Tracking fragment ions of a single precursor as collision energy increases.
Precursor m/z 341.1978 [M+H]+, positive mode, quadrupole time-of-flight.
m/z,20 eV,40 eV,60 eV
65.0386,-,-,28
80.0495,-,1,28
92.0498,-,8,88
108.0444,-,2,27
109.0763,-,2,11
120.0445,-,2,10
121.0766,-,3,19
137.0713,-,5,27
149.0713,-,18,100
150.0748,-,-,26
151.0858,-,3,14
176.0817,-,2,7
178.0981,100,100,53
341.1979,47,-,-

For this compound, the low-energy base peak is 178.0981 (C9H12N3O+) and the high-energy base peak is 149.0713 (C8H9N2O+).
fragments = 178.0981 C9H12N3O+, 151.0858 C8H11N2O+, 149.0713 C8H9N2O+, 137.0713 C7H9N2O+, 121.0766 C7H9N2+, 120.0445 C7H6NO+, 109.0763 C6H9N2+, 108.0444 C6H6NO+
formula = C19H24N4O2
smiles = Cc1cc(C)c(NC(=O)CN2CCc3c(ncn(C)c3=O)C2)c(C)c1
